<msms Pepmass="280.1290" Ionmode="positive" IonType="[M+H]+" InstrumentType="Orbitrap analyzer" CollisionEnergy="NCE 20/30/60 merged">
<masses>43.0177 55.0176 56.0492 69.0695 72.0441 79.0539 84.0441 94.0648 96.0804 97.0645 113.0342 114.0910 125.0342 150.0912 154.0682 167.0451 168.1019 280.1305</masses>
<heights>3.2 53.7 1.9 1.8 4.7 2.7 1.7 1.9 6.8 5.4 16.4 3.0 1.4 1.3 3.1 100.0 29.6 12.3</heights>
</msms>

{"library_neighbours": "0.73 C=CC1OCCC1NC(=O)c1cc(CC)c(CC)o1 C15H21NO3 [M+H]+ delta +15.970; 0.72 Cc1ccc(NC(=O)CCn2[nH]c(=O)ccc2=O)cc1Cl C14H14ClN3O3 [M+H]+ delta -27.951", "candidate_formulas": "C13H17N3O4 (-0.7 ppm), C8H18ClN7O2 (+2.4 ppm), C8H17F4N3O3 (+4.0 ppm), C10H18FN3O5 (-4.7 ppm); 7 CHNOPSFCl formulas within 5 ppm", "formula": "C13H17N3O4", "fragments": "168.1019 C9H14NO2+, 167.0451 C7H7N2O3+, 113.0342 C4H5N2O2+, 96.0804 C6H10N+, 55.0176 C3H3O+", "smiles": "O=C(CCn1[nH]c(=O)ccc1=O)N1CCC2CC2(O)C1"}
